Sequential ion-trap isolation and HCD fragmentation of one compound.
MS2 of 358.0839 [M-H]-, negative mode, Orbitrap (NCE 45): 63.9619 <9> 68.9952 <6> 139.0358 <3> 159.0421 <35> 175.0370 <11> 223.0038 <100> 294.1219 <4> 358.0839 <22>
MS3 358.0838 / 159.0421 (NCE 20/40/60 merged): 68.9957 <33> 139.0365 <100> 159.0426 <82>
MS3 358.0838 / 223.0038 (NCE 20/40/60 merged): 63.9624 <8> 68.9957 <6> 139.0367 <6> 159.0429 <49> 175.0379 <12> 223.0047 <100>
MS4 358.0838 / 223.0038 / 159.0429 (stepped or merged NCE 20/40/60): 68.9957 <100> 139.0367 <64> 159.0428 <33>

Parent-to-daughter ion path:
C15H15F3N3O2S-, minus C7H9N3O2S gives C8H6F3-
1. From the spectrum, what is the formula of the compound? C15H16F3N3O2S
2. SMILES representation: O=S(=O)(Nc1cnn2c1CCCC2)c1ccc(CC(F)(F)F)cc1
